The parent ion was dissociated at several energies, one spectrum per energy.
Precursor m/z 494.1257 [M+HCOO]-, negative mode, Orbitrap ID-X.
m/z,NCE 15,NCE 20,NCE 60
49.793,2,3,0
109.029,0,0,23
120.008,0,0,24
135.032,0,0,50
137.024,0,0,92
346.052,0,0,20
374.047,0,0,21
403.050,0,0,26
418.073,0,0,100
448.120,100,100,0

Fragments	448.120 C25H19FNO6-
Formula	C25H20FNO6
Smiles	COc1cc(C(=O)Nc2ccc3oc(-c4ccccc4F)cc(=O)c3c2)cc(OC)c1OC
